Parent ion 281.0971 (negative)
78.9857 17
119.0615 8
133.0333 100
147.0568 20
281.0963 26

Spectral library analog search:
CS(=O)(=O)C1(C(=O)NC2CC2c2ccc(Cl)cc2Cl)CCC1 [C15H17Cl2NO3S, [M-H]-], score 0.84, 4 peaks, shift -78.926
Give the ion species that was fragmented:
[M-H]-
Neutral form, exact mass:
282.1038
So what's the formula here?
C13H18N2O3S
What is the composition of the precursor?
C13H17N2O3S-
Main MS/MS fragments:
147.0568 C8H7N2O-, 133.0333 C5H9O2S-, 78.9857 CH3O2S-
Functional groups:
amide, sulfone, pyridine
Please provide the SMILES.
Cc1cnccc1CNC(=O)C1(S(C)(=O)=O)CCC1
MS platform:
Bruker timsTOF Pro 2
Which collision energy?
20 eV
CCS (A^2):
164.9
